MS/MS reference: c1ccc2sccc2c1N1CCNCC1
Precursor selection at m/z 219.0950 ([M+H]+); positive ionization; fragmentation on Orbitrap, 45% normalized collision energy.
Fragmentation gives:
- Medium (5–30 %): 44.0494, 56.0494, 130.0651, 132.0807, 143.0729, 147.0262, 148.0214, 149.0292, 173.0296, 219.0953
- Strong (> 30 %): 174.0373, 176.0529
